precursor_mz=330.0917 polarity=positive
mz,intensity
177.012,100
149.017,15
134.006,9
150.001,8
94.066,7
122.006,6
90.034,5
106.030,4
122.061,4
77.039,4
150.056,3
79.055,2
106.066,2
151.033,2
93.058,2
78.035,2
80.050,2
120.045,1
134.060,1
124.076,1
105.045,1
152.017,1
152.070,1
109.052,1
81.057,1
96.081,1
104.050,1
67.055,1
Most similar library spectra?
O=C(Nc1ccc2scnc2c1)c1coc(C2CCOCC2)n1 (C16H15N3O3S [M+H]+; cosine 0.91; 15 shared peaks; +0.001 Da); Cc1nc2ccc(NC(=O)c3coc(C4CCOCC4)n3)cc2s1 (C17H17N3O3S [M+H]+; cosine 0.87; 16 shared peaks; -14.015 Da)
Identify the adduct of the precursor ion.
[M+H]+
Which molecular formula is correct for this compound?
C16H15N3O3S
What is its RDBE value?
11
Notes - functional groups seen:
amide, benzene ring, thiazole
Structural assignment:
O=C(Nc1ccc2ncsc2c1)c1coc(C2CCOCC2)n1
Instrument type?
Bruker timsTOF Pro 2
Which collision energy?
60 eV
Collision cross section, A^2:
188.1
